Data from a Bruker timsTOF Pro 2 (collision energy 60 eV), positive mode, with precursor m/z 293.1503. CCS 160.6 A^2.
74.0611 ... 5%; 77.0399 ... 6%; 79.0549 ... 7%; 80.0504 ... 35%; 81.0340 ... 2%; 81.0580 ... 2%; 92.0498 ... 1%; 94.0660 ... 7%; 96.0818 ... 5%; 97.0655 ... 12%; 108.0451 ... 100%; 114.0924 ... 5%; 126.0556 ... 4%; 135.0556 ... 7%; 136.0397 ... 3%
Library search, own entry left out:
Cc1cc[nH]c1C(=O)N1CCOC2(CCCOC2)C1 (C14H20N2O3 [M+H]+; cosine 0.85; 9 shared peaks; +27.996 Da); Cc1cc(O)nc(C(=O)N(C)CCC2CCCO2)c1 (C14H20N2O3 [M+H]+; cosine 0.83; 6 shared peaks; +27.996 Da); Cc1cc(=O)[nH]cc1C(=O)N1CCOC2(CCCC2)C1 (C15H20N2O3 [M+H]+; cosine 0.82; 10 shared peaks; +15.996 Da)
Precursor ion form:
[M+H]+
Predicted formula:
C15H20N2O4
Assigned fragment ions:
108.0451 C6H6NO+, 97.0655 C6H9O+, 80.0504 C5H6N+
SMILES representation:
Cc1cnc(C(=O)N2CCOC3(CCCOC3)C2)c(O)c1
Name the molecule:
2-{1,8-dioxa-4-azaspiro[5.5]undecane-4-carbonyl}-5-methylpyridin-3-ol
